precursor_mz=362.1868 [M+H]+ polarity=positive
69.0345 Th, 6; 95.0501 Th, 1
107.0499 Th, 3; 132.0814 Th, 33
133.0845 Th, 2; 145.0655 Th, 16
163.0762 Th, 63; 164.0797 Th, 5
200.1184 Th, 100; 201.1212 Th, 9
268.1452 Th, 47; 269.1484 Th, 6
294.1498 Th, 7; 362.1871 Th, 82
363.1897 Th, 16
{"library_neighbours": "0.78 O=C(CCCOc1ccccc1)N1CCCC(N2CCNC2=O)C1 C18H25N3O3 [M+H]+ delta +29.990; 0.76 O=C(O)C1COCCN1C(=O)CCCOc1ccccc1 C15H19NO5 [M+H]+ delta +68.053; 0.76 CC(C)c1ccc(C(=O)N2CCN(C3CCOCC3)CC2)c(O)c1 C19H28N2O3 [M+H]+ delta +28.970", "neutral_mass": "361.1790", "candidate_formulas": "C9H22F3N9O3 (-0.7 ppm), C22H23N3O2 (+1.4 ppm), C9H28ClN9O2S (+5.5 ppm), C9H25F2N9O2S (-6.9 ppm); 59 CHNOPSFCl formulas within 10 ppm", "formula": "C22H23N3O2", "precursor_ion": "C22H24N3O2+", "fragments": "268.1452 C16H18N3O+; 200.1184 C12H14N3+; 163.0762 C10H11O2+; 145.0655 C10H9O+; 132.0814 C9H10N+", "smiles": "O=C(CCCOc1ccccc1)N1CC(n2cccn2)Cc2ccccc21", "instrument": "Bruker timsTOF Pro 2", "collision_energy": "20 eV", "ccs": "176.4"}
